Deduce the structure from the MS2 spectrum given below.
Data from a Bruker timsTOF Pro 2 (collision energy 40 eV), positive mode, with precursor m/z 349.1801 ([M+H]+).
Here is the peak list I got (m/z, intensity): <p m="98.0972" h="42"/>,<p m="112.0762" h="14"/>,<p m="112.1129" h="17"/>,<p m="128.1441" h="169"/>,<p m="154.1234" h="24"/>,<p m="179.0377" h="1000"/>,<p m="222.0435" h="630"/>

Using [M+H]+, the arithmetic 349.1801 - 1.0073 gives 348.1728 Da for M.
Formula: C18H25ClN4O, +3.3 ppm, RDBE 8 (one of 51 candidates at 10 ppm).
Working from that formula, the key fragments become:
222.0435 C10H9ClN3O+, loss of C8H17N
179.0377 C9H8ClN2+, loss of C9H18N2O
128.1441 C8H18N+, loss of C10H8ClN3O
98.0972 C6H12N+, loss of C12H14ClN3O
Annotation: CC1(C)CN(C(=O)NCc2nc3cccc(Cl)c3n2C)CCC1C, C18H25ClN4O
